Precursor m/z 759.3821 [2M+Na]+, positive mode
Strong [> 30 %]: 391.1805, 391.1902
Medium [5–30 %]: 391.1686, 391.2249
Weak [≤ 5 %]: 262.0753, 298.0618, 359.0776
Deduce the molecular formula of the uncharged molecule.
C19H24N6O2
Tentative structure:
CCn1nc(C(=O)N(C)Cc2nnc3ccccn23)c2c1C(C)OC(C)C2
Instrument:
Bruker timsTOF Pro 2
CE:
60 eV
CCS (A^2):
269.5
